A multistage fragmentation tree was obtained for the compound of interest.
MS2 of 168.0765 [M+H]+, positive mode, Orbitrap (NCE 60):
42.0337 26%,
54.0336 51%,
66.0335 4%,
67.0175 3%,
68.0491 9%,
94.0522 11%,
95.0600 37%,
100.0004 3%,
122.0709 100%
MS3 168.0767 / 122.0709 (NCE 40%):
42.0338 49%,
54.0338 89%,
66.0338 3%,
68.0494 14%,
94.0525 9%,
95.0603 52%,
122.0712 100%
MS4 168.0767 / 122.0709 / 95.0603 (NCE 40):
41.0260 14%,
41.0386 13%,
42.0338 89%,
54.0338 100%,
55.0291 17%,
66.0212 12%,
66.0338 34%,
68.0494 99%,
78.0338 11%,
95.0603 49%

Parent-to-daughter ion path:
C7H10N3O2+, minus CH2O2 gives C6H8N3+, minus CHN gives C5H7N2+
{"formula": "C7H9N3O2", "smiles": "Cc1cc(NCC(=O)O)ncn1", "name": "2-[(6-methylpyrimidin-4-yl)amino]acetic Acid"}
